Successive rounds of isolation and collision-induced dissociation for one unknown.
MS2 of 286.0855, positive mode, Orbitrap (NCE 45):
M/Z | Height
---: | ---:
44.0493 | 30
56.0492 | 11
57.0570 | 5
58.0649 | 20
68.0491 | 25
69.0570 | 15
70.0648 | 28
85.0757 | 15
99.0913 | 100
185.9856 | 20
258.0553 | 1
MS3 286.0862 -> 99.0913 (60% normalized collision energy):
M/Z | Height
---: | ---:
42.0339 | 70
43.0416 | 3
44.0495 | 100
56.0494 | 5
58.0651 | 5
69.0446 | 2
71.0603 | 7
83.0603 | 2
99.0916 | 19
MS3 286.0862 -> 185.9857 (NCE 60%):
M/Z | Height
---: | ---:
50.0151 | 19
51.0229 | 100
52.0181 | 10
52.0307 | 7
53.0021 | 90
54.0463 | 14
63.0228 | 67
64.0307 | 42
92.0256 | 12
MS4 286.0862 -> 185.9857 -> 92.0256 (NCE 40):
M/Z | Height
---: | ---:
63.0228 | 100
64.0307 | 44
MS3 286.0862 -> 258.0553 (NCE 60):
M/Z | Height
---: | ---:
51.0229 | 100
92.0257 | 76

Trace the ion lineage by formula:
C11H16N3O4S+ -(C6H5NO4S)-> C5H11N2+
C11H16N3O4S+ -(C5H12N2)-> C6H4NO4S+ -(NO3S)-> C6H4O+
C11H16N3O4S+ -(C2H4)-> C9H12N3O4S+
1. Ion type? [M+H]+
2. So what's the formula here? C11H15N3O4S
3. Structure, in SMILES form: O=[N+]([O-])c1ccccc1S(=O)(=O)N1CCCNCC1
